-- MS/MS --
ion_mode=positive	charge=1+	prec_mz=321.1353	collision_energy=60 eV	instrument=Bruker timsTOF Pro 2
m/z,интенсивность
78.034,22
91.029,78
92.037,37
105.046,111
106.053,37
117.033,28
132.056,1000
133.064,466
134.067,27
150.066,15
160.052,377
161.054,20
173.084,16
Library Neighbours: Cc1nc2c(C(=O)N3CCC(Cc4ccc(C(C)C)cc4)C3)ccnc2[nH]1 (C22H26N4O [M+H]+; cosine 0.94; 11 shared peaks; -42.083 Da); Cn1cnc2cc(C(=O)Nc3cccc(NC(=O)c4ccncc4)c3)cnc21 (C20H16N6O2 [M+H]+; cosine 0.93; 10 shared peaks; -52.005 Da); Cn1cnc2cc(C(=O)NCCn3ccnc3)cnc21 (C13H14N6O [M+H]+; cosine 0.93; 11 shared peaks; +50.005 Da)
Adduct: [M+H]+
Formula: C18H16N4O2
Fragments: 160.052 C8H6N3O+, 133.064 C9H9O+, 132.056 C7H6N3+
Smiles: C#CCOc1ccc(N(C)C(=O)c2cnc3c(c2)ncn3C)cc1
